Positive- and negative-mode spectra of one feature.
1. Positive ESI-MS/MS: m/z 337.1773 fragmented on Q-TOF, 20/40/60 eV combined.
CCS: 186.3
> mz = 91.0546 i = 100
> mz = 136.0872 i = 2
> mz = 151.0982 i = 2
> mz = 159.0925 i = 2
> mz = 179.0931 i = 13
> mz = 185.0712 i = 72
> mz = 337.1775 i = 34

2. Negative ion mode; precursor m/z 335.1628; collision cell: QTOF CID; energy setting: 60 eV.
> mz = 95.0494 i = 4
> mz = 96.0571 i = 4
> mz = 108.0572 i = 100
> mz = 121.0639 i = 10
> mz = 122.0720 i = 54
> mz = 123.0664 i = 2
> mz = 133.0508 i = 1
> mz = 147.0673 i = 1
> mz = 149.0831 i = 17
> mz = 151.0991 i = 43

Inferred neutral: 336.1700 from 337.1773 as [M+H]+, 336.1701 from 335.1628 as [M-H]-
Question: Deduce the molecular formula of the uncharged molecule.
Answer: C18H20N6O
Question: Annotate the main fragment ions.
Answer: from the [M-H]- precursor, 151.0991 C7H11N4-, 149.0831 C7H9N4-, 122.0720 C6H8N3-, 108.0572 C5H6N3-, 96.0571 C4H6N3-
Question: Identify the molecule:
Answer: 3-[1-(1-benzyl-1H-pyrazole-4-carbonyl)pyrrolidin-3-yl]-5-methyl-1H-1,2,4-triazole
Question: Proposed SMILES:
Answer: Cc1nc(C2CCN(C(=O)c3cnn(Cc4ccccc4)c3)C2)n[nH]1
